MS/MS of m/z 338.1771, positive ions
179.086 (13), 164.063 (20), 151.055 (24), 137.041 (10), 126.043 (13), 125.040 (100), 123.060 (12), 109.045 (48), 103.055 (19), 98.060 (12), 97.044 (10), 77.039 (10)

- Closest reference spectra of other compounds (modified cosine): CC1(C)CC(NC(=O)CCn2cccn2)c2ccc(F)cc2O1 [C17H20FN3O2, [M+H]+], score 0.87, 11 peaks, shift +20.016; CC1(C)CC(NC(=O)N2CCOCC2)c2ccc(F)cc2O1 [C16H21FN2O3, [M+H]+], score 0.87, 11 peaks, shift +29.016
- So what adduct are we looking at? [M+H]+
- Formulas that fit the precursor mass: C18H24FNO4 (+2.6 ppm), C14H23N7OS (+4.0 ppm), C15H28FNO4S (-7.4 ppm); 34 CHNOPSFCl formulas within 10 ppm
- Give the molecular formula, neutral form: C18H24FNO4
- Assigned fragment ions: 164.063 C10H9FO+, 151.055 C9H8FO+, 125.040 C7H6FO+, 123.060 C8H8F+, 109.045 C7H6F+, 103.055 C8H7+, 98.060 C5H8NO+, 97.044 C6H6F+
- Any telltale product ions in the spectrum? 109.045 = fluorobenzyl
- Which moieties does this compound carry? amide; methoxy; benzene ring; aryl fluoride
- Tentative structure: COC1(C(=O)NC2CC(C)(C)Oc3cc(F)ccc32)CCOCC1
- MS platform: Bruker timsTOF Pro 2
- Collision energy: 60 eV
- Collision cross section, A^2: 180.6
